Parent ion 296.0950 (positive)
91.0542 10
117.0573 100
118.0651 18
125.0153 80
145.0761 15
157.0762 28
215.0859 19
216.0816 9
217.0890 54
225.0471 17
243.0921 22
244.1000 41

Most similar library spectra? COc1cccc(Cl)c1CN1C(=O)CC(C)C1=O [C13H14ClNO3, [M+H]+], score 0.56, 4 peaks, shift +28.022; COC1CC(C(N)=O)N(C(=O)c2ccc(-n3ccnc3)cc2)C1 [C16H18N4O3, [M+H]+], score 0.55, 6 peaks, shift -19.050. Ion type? [M+H-H2O]+. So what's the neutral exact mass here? 313.0982. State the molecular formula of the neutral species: C17H16ClN3O. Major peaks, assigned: 244.1000 C17H12N2+, 243.0921 C17H11N2+, 157.0762 C10H9N2+, 145.0761 C9H9N2+, 125.0153 C7H6Cl+, 118.0651 C8H8N+, 117.0573 C8H7N+. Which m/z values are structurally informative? 125.0153 = chlorobenzyl. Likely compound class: Diphenylmethanes. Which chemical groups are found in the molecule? alcohol, primary amine, benzene ring, pyrazole, aryl chloride. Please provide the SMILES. NCC(O)(c1ccc(Cl)cc1)c1ccc(-c2cn[nH]c2)cc1. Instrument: Orbitrap ID-X. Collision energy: 60% (normalized).
